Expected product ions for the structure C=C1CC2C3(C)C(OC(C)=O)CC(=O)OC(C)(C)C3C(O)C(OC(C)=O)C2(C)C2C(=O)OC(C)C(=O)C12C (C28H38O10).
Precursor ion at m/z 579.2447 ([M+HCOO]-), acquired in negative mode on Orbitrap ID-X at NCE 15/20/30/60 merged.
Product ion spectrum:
44.9978 238 CHO2-
59.0135 999 C2H3O2-
187.0759 141 C12H11O2-
343.1891 79 C21H27O4-
431.2060 87 C24H31O7-
433.2217 77 C24H33O7-
473.2158 112 C26H33O8-
475.2315 61 C26H35O8-
491.2266 131 C26H35O9-
533.2387 292 C28H37O10-
579.2438 126
